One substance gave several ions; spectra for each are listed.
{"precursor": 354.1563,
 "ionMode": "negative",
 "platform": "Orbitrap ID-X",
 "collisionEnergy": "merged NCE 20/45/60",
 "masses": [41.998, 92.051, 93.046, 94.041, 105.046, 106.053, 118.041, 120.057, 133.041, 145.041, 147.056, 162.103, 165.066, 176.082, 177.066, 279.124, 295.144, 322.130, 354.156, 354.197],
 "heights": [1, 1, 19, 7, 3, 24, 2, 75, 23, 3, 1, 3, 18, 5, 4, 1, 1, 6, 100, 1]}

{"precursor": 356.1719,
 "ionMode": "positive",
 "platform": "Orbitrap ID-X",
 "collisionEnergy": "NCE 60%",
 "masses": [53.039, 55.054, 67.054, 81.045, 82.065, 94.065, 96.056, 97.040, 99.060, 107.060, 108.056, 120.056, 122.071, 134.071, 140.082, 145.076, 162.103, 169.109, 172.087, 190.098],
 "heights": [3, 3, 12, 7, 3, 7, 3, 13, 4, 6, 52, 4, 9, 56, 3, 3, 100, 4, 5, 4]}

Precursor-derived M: 355.1636 from 354.1563 as [M-H]-; 355.1646 from 356.1719 as [M+H]+.
{"formula": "C18H21N5O3", "fragments": "from the [M+H]+ precursor, 162.103 C9H12N3+; 134.071 C7H8N3+; 122.071 C6H8N3+; 108.056 C5H6N3+; 67.054 C5H7+", "smiles": "COC(=O)Nc1ccc(NC(=O)C2CCCN(c3cnccn3)C2)cc1"}
